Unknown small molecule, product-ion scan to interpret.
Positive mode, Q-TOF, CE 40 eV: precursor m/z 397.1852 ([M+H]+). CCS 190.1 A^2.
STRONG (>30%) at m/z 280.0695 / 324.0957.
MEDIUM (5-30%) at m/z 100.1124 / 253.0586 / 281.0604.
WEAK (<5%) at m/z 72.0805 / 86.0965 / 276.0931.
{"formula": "C19H23F3N4O2", "smiles": "CCN(CC)CCNC(=O)c1nn(-c2ccccc2C(F)(F)F)c(C)cc1=O"}
